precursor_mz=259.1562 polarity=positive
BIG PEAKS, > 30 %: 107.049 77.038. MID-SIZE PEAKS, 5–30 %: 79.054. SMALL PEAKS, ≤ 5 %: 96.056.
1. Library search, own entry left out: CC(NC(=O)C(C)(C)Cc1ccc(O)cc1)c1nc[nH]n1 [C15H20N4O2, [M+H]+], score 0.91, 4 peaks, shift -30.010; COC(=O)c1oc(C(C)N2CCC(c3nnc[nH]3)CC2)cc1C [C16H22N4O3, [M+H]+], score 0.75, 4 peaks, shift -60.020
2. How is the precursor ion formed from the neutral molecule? [M+H]+
3. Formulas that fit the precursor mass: C14H18N4O (+3.3 ppm), C8H20F2N4O3 (-5.5 ppm), C7H15FN10 (+9.3 ppm); 11 CHNOPSFCl formulas within 10 ppm
4. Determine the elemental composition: C14H18N4O
5. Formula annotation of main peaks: 107.049 C7H7O+, 79.054 C6H7+, 77.038 C6H5+
6. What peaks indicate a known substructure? 107.049 = hydroxybenzyl; 77.038 = phenyl
7. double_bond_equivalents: 8
8. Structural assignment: CCOc1ccc(CN2CCn3cnnc3C2)cc1
9. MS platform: Bruker timsTOF Pro 2
10. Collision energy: 60 eV
11. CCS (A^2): 166.5
